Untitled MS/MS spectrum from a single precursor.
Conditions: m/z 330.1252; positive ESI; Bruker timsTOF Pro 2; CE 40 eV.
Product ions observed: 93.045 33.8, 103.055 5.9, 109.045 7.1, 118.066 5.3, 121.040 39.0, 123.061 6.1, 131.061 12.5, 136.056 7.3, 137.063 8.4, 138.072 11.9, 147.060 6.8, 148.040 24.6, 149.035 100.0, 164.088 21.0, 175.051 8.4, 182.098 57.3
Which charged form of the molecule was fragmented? [M+H]+
MolecularFormula: C17H16FN3O3
Which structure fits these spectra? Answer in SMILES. NC(=O)c1ncccc1C(=O)N1CCOC(c2ccccc2F)C1
